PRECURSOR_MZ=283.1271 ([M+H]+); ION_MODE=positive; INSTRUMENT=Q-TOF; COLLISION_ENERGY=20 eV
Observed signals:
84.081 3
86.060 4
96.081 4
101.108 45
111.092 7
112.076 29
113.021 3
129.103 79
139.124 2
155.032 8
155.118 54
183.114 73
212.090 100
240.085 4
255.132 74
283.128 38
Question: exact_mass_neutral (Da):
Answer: 282.1191
Question: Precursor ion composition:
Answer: C11H18F3N2O3+
Question: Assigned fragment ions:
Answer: 255.132 C10H18F3N2O2+, 212.090 C8H13F3NO2+, 155.118 C8H15N2O+, 129.103 C6H13N2O+, 101.108 C5H13N2+
Question: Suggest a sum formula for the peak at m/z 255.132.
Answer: C10H18F3N2O2+
Question: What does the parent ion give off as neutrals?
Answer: CO (carbon monoxide) to 255.132
Question: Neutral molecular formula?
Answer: C11H17F3N2O3
Question: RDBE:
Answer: 3
Question: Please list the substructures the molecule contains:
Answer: amide, lactam, trifluoromethyl
Question: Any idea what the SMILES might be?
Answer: CC1C(=O)NCCCN1C(=O)CCOCC(F)(F)F
